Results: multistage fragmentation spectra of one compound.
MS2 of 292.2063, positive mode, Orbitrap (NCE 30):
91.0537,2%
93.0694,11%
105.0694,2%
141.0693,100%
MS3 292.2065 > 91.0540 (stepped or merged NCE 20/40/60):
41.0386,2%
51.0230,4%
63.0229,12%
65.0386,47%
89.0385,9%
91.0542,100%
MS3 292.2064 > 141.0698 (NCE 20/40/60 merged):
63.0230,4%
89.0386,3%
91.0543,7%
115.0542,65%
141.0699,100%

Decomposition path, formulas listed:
C21H26N+ -(C14H19N)-> C7H7+
C21H26N+ -(C10H17N)-> C11H9+
- PRECURSOR_TYPE: [M+H]+
- Formula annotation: C21H25N
- Connectivity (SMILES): CN(CC=CC#CC(C)(C)C)Cc1cccc2ccccc12
- Title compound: terbinafine
